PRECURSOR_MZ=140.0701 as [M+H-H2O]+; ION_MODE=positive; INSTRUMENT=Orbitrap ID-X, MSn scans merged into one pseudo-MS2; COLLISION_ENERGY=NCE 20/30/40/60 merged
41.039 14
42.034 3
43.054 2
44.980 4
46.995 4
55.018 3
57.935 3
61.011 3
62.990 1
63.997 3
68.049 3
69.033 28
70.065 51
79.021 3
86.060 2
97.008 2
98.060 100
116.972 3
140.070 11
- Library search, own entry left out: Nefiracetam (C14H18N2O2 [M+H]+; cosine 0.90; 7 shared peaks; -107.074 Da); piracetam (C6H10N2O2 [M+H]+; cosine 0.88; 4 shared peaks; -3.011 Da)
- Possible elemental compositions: C7H11NO3 (-3.2 ppm)
- Which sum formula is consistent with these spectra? C7H11NO3
- Label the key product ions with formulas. 98.060 C5H8NO+, 70.065 C4H8N+, 69.033 C4H5O+, 55.018 C3H3O+, 41.039 C3H5+
- Can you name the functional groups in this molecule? carboxylic acid, lactam
- Compound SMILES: O=C(O)CCN1CCCC1=O
- Name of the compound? 3-(2-oxopyrrolidin-1-yl)propanoic acid
